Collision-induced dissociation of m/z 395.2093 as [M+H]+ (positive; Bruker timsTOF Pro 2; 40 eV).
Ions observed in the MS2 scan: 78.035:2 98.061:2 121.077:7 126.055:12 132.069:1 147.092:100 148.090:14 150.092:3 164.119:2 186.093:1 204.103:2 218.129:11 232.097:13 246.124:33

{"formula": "C22H26N4O3", "smiles": "O=C(CCC(=O)N1CCCc2cccc(O)c21)N1CCN(c2ccccn2)CC1"}
